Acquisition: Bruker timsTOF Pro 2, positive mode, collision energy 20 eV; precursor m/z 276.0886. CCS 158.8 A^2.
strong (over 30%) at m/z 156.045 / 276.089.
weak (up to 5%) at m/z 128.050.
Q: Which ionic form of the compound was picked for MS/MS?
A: [M+H]+
Q: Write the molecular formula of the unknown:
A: C15H9N5O
Q: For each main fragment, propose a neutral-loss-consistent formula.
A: 128.050 C9H6N+
Q: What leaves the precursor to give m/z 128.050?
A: C6H4N4O
Q: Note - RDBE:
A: 14
Q: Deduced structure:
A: c1cnc2c(-c3nc(-c4cnccn4)no3)cccc2c1
Q: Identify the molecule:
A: 8-[3-(pyrazin-2-yl)-1,2,4-oxadiazol-5-yl]quinoline
